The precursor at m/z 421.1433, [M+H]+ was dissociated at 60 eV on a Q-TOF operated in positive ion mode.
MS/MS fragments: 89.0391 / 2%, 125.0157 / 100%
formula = C23H21ClN4O2
smiles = O=C(c1cnn(Cc2ccccc2Cl)c1)N1CCC(c2nc3ccccc3o2)CC1
